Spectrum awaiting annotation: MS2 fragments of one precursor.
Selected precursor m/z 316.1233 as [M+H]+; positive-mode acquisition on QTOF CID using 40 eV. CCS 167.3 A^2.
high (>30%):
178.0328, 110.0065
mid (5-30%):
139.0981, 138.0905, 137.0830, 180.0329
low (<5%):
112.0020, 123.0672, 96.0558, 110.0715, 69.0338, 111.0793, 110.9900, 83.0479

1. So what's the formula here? C15H17N5OS
2. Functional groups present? tertiary amine; thiophene
3. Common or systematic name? 5-methyl-4-({3-methyl-5H,6H,7H,8H-[1,2,4]triazolo[4,3-a]pyrazin-7-yl}methyl)-2-(thiophen-3-yl)-1,3-oxazole
4. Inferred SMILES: Cc1oc(-c2ccsc2)nc1CN1CCn2c(C)nnc2C1
